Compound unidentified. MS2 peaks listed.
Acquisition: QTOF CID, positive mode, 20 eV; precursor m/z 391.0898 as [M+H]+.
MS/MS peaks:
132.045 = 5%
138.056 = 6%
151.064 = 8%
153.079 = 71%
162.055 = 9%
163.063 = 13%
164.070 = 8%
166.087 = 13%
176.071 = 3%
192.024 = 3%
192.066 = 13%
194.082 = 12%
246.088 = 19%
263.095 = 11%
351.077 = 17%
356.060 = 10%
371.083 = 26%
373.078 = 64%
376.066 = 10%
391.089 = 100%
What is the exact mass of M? 390.0809. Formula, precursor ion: C14H17F2N4O5S+. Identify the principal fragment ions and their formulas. 373.078 C14H15F2N4O4S+, 371.083 C14H16FN4O5S+, 351.077 C14H15N4O5S+, 246.088 C12H12N3O3+, 166.087 C9H12NO2+. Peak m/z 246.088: C12H12N3O3+. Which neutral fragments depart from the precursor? H2O (water) to 373.078; FH (hydrogen fluoride) to 371.083. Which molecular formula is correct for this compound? C14H16F2N4O5S. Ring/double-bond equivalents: 8. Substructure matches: amide, methoxy, benzene ring. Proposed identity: 2-[4-(difluoromethyl)-5-methanesulfonyl-2H-1,2,3-triazol-2-yl]-N-(3,4-dimethoxyphenyl)acetamide. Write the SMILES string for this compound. COc1ccc(NC(=O)Cn2nc(C(F)F)c(S(C)(=O)=O)n2)cc1OC.
